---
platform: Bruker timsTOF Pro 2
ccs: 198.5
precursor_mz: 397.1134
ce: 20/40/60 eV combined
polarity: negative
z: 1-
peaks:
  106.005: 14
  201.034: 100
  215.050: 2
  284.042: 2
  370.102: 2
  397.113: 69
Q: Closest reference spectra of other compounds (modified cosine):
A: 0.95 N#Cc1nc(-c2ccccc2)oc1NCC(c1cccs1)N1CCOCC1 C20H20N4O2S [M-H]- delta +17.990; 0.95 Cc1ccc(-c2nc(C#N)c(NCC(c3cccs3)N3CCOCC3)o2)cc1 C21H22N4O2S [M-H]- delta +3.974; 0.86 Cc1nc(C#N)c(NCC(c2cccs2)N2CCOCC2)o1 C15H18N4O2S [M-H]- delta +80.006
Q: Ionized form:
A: [M-H]-
Q: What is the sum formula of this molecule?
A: C20H19FN4O2S
Q: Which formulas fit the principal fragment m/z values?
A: 106.005 C4N3O-
Q: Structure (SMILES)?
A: N#Cc1nc(-c2ccc(F)cc2)oc1NCC(c1cccs1)N1CCOCC1
